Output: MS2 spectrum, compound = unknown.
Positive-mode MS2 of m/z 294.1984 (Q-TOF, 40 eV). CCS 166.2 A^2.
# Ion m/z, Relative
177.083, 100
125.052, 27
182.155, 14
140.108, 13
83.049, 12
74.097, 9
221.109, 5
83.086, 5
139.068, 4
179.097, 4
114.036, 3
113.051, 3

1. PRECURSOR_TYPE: [M+H]+
2. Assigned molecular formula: C16H24FN3O
3. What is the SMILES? CC(C)N(C)C(=O)CC1CCN(c2ncccc2F)CC1
